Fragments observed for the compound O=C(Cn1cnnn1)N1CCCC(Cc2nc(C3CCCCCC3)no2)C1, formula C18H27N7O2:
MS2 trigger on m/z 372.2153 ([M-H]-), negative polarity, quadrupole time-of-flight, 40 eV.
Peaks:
- > 30 %: 98.036,178.111 [C8H12N5-],262.192 [C15H24N3O-]
- 5–30 %: 80.051 [C5H6N-],82.018,109.041 [C5H5N2O-],109.077 [C6H9N2-],111.093 [C6H11N2-],121.040 [C6H5N2O-],135.056 [C7H7N2O-],137.109 [C8H13N2-],139.086 [C7H11N2O-],164.083 [C8H10N3O-],165.089
- ≤ 5 %: 95.026 [C4H3N2O-],99.022,108.034,165.096,166.098 [C8H12N3O-],193.085
